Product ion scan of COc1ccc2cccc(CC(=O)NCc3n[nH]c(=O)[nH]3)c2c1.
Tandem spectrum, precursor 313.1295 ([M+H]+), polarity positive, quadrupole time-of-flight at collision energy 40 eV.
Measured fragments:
│ Product m/z │ height │
│ 98.0351 │ 36 │
│ 115.0617 │ 18 │
│ 128.0625 │ 5 │
│ 156.0577 │ 4 │
│ 171.0810 │ 100 │
│ 184.0523 │ 3 │
│ 199.0762 │ 4 │
Ion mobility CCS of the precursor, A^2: 163.4
